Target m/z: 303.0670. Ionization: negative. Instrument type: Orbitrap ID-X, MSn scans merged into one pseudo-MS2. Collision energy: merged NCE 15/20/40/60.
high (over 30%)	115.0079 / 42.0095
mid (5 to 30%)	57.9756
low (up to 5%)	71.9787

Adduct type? [M-H]-
Which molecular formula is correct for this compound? C12H12N6O2S
Precursor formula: C12H11N6O2S-
Lost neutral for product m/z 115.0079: C10H8N2O2
Structure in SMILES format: c12ccccc1c(=O)n(CCSc1nnnn1C)c(=O)[nH]2
